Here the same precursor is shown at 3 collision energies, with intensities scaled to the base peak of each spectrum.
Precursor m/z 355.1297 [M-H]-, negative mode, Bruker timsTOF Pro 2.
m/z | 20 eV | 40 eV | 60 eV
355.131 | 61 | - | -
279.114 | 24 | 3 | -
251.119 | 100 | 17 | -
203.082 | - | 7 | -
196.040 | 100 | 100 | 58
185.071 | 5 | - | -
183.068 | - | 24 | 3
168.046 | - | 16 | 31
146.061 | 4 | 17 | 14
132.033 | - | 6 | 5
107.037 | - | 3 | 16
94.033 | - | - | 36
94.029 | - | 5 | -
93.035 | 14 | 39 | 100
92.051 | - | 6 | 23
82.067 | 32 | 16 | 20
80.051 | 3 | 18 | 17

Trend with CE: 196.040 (C12H6NO2-) dominant early, 93.035 (C6H5O-) dominant late.
Question: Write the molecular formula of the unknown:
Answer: C19H20N2O5
Question: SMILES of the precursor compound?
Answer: COCC1(C(=O)O)CCCN1C(=O)c1ncccc1Oc1ccccc1
